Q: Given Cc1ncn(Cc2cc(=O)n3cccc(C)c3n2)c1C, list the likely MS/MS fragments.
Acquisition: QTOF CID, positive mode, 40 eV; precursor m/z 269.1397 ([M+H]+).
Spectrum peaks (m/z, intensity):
above 30% of base peak: m/z 145.0770 [C9H9N2+], 173.0720 [C10H9N2O+], 119.0614 [C7H7N2+]
5-30%: m/z 92.0509 [C6H6N+], 109.0772 [C6H9N2+], 269.1404 [C15H17N4O+], 133.0769 [C8H9N2+], 137.0718, 161.0721 [C9H9N2O+], 227.1301 [C13H15N4+], 97.0772 [C5H9N2+], 175.0876 [C10H11N2O+], 95.0618 [C5H7N2+], 135.0927, 226.1217, 144.0691 [C9H8N2+], 241.1456 [C14H17N4+], 123.0929
below 5%: m/z 172.0879, 118.0666
